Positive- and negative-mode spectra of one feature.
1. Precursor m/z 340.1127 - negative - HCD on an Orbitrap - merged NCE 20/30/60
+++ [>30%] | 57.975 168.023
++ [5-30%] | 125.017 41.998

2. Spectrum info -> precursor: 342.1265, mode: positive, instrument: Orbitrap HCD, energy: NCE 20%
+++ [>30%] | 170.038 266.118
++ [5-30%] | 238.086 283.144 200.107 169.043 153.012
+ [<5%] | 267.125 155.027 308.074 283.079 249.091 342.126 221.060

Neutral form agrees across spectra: 341.1200 from 340.1127 as [M-H]-; 341.1192 from 342.1265 as [M+H]+.
1. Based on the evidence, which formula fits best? C18H19N3O2S
2. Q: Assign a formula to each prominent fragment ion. from the [M+H]+ precursor, 283.144 C17H19N2O2+; 266.118 C17H16NO2+; 238.086 C15H12NO2+; 200.107 C13H14NO+; 170.038 C6H8N3OS+
3. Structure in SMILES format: CCOc1ccc2ccccc2c1C1NC(=S)NC(C)=C1C(N)=O
